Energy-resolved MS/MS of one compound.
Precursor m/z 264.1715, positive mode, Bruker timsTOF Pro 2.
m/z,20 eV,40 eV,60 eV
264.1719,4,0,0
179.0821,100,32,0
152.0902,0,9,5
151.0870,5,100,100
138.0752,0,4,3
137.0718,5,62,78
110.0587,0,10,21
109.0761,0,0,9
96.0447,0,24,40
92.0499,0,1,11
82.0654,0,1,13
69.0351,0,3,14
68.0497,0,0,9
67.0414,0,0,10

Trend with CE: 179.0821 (C9H11N2O2+) dominant early, 151.0870 (C8H11N2O+) dominant late.
Question: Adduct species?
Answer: [M+H]+
Question: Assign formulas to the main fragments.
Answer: 179.0821 C9H11N2O2+; 151.0870 C8H11N2O+; 137.0718 C7H9N2O+; 110.0587 C6H8NO+; 96.0447 C5H6NO+; 92.0499 C6H6N+; 82.0654 C5H8N+; 69.0351 C4H5O+
Question: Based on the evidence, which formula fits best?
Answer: C14H21N3O2
Question: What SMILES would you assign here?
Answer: C1CC1C(C)NC(=O)CCc1c(C)nc(C)[nH]c1=O
Question: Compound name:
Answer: N-(1-cyclopropylethyl)-3-(2,4-dimethyl-6-oxo-1,6-dihydropyrimidin-5-yl)propanamide
